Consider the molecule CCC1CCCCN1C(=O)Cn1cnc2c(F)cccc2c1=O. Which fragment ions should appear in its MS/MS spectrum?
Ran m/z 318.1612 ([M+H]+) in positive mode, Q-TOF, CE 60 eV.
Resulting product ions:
strong (above 30% of base peak): 84.081 [C5H10N+],95.086 [C7H11+],112.113 [C7H14N+],150.036
medium (5-30%): 82.066 [C5H8N+],93.071,96.081 [C6H10N+],97.089 [C6H11N+],98.097 [C6H12N+],126.129 [C8H16N+],147.036 [C8H4FN2+],149.052 [C8H6FN2+]
weak (below 5%): 110.097 [C7H12N+],120.025,165.047 [C8H6FN2O+]
